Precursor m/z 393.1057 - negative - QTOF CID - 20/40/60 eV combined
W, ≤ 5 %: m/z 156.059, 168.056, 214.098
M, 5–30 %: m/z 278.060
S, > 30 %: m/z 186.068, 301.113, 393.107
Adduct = [M-H]-
Candidate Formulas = C17H22N4O3S2 (-0.9 ppm), C16H21ClF6O2 (-1.1 ppm), C16H25Cl2FN4S (-7.9 ppm), C12H28ClN2O6PS (+9.0 ppm), C23H14F4N2 (+9.3 ppm); 183 CHNOPSFCl formulas within 10 ppm
Formula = C17H22N4O3S2
Fragments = 301.113 C15H17N4OS-
Smiles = Cc1cc(N2CCCS2(=O)=O)ccc1C(=O)Nc1nnc(C(C)(C)C)s1
